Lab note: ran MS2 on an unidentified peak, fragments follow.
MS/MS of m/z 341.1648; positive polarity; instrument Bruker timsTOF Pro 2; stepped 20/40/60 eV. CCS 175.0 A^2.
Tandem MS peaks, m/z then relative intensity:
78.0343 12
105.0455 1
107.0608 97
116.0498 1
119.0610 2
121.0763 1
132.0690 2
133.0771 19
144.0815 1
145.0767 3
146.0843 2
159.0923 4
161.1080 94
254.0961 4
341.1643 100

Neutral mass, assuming [M+H]+: 341.1648 - 1.0073 = 340.1575 Da.
Within 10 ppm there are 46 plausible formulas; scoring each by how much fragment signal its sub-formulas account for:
C23H20N2O -0.1 ppm, 100%
C13H18F2N8O +1.1 ppm, 100%
C15H24N4O3S +1.8 ppm, 100%
C16H17FN8 +4.4 ppm, 100%
C17H25ClN2O3 +6.3 ppm, 100%
Both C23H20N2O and C15H24N4O3S rationalize the MS/MS pattern to the same extent, and the correct formula is C15H24N4O3S (+1.8 ppm, RDBE 6).
Main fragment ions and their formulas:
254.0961 C11H16N3O2S+, loss of morpholine (C4H9NO)
161.1080 C10H13N2+, loss of C5H12N2O3S
159.0923 C10H11N2+, loss of C5H14N2O3S
133.0771 C8H9N2+, loss of C7H16N2O3S
107.0608 C6H7N2+, loss of C9H18N2O3S
78.0343 C5H4N+, loss of C10H21N3O3S
Suggested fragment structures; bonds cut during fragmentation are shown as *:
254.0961 *S(=O)(=O)N(C)C1CCN(c2ccccn2)CC1
161.1080 *C1CCN(c2ccccn2)CC1
159.0923 *C1CCN(c2ccccn2)CC1
78.0343 *c1ccccn1
Formula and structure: C15H24N4O3S; CN(C1CCN(c2ccccn2)CC1)S(=O)(=O)N1CCOCC1
